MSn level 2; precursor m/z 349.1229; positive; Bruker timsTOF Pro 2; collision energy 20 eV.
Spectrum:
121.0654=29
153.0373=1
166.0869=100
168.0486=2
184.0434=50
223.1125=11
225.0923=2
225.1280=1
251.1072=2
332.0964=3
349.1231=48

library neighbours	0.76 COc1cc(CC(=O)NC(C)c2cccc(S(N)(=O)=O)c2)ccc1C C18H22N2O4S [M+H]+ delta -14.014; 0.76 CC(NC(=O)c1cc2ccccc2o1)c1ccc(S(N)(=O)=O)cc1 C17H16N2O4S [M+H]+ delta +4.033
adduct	[M+H]+
neutral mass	348.1144
formula	C17H20N2O4S
fragments	184.0434 C8H10NO2S+; 166.0869 C9H12NO2+; 121.0654 C8H9O+
diagnostic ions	121.0654 = methoxybenzyl
smiles	COc1ccc(CC(=O)NC(C)c2cccc(S(N)(=O)=O)c2)cc1
